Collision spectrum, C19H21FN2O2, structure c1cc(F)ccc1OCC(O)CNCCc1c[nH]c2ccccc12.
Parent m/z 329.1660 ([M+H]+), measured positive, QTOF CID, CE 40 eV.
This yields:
115.0545 ... 2 C9H7+
117.0703 ... 6 C9H9+
127.0549 ... 4 C7H8FO+
132.0817 ... 5
143.0731 ... 5 C10H9N+
144.0814 ... 100
Collision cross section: 174.1
